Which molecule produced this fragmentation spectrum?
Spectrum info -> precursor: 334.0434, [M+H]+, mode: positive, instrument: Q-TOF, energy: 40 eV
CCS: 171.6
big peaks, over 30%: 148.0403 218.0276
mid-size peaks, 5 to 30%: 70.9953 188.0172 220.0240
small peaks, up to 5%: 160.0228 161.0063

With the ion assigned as [M+H]+, the free molecule has mass 334.0434 - 1.0073 = 333.0361.
Of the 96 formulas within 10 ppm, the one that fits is C13H11N5O2S2 (+2.1 ppm, RDBE 11).
Assigned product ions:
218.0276 C11H8NO2S+, loss of C2H4N4S
188.0172 C10H6NOS+, loss of C3H6N4OS
160.0228 C9H6NS+, loss of C4H6N4O2S
Solution: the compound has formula C13H11N5O2S2 and SMILES Nc1nnc(SCc2csc(-c3ccc4c(c3)OCO4)n2)[nH]1.
